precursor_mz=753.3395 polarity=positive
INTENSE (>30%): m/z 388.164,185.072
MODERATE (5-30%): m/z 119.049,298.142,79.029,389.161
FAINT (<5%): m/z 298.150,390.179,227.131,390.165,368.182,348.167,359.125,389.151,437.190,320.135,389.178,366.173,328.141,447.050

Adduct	[2M+Na]+
Formula	C21H23N3O3
Smiles	CCOc1ccc(OCC)c(NC(=O)c2ccc(Cn3cccn3)cc2)c1
Name	N-(2,5-diethoxyphenyl)-4-[(1H-pyrazol-1-yl)methyl]benzamide
Instrument	Bruker timsTOF Pro 2
Collision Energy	60 eV
Ccs	278.8
